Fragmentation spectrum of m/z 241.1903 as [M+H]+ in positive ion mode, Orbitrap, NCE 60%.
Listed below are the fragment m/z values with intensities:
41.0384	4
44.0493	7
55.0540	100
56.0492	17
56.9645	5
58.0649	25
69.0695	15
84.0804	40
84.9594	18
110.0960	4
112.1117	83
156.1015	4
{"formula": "C13H24N2O2", "smiles": "CCN1CCC(N2CCC(C(=O)O)CC2)CC1"}
